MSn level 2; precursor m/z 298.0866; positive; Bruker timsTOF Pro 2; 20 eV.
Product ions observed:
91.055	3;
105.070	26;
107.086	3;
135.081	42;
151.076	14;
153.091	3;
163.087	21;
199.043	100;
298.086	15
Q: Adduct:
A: [M+H]+
Q: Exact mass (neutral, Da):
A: 297.0783
Q: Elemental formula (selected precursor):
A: C12H16N3O4S+
Q: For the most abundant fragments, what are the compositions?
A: 199.043 C9H11O3S+; 135.081 C9H11O+; 105.070 C8H9+
Q: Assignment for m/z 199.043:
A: C9H11O3S+
Q: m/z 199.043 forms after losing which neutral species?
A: C3H5N3O
Q: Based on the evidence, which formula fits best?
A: C12H15N3O4S
Q: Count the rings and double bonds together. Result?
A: 7
Q: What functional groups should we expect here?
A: methoxy; aniline nitrogen; sulfonamide; benzene ring
Q: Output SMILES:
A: COc1c(C)cc(S(=O)(=O)Nc2nnc(C)o2)cc1C
